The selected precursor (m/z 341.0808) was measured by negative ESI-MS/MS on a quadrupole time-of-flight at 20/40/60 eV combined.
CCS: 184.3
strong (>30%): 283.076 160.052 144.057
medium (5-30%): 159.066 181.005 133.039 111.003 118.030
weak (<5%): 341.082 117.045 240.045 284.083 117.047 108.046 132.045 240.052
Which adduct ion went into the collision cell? [M-H]-. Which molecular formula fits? C17H15ClN4O2. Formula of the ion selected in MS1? C17H14ClN4O2-. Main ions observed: 181.005 C9H6ClO2-, 160.052 C8H6N3O-, 144.057 C8H6N3-. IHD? 12. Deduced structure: O=C(COc1cccc(-n2cncn2)c1)NCc1ccc(Cl)cc1.
